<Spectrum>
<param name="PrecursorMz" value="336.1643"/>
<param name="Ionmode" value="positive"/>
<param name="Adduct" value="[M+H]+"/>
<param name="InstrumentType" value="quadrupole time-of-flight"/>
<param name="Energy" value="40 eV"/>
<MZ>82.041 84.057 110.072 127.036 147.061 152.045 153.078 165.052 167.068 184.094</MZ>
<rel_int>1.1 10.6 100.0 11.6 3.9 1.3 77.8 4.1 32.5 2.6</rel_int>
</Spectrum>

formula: C16H19F2N5O
groups: urea; benzene ring; aryl fluoride
smiles: CC(NC(=O)N1CC(Cc2ccc(F)c(F)c2)C1)c1nncn1C
